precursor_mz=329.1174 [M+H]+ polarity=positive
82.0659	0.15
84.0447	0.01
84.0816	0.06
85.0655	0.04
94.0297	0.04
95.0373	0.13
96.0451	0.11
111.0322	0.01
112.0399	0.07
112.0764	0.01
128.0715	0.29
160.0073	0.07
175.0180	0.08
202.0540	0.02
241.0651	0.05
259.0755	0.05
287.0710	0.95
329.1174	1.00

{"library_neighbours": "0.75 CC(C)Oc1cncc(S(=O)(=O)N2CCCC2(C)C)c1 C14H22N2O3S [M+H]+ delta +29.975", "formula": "C14H20N2O5S", "neutral_losses": "C3H6 (propene) to 287.0710", "smiles": "CC(C)Oc1cncc(S(=O)(=O)N2CCCC2(C)C(=O)O)c1", "instrument": "Bruker timsTOF Pro 2", "collision_energy": "stepped 20/40/60 eV", "ccs": "173.9"}
